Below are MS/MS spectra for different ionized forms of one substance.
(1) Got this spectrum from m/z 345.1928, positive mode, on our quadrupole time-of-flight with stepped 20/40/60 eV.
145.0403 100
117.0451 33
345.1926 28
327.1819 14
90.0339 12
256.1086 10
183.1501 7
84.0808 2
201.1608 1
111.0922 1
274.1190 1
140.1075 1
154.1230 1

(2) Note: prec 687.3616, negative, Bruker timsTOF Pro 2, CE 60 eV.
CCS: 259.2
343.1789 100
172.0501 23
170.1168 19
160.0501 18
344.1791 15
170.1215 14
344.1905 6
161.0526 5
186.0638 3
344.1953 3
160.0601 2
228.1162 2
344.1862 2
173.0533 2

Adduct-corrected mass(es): 344.1855 from 345.1928 as [M+H]+, 344.1844 from 687.3616 as [2M-H]-.
Neutral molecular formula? C18H24N4O3
Main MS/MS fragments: from the [M+H]+ precursor, 327.1819 C18H23N4O2+, 256.1086 C14H14N3O2+, 145.0403 C8H5N2O+, 117.0451 C7H5N2+, 90.0339 C6H4N+
Name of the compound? N-[(2S)-1-hydroxybutan-2-yl]-1-(1H-indazole-5-carbonyl)piperidine-3-carboxamide
Structure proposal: CCC(CO)NC(=O)C1CCCN(C(=O)c2ccc3[nH]ncc3c2)C1
